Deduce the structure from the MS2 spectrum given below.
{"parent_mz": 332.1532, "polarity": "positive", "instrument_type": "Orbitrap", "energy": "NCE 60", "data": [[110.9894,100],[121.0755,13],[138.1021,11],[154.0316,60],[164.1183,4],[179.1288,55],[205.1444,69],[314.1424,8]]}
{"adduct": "[M+H]+", "formula": "C16H21N5OS", "smiles": "Cc1nc(NCCNC(=O)c2cccs2)cc(N2CCCC2)n1"}
